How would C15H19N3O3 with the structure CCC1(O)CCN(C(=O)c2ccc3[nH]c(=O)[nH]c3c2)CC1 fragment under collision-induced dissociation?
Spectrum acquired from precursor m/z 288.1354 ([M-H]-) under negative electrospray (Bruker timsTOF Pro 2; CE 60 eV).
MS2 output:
117.0452:2[C7H5N2-] 131.0244:2[C7H3N2O-] 132.0330:100[C7H4N2O-] 145.0409:13[C8H5N2O-] 158.0364:9[C8H4N3O-] 161.0352:3[C8H5N2O2-] 176.0465:9[C8H6N3O2-] 188.0471:30[C9H6N3O2-] 202.0620:2[C10H8N3O2-] 254.0935:5[C14H12N3O2-] 256.1098:2[C14H14N3O2-] 258.0886:2[C13H12N3O3-] 270.1255:7[C15H16N3O2-]
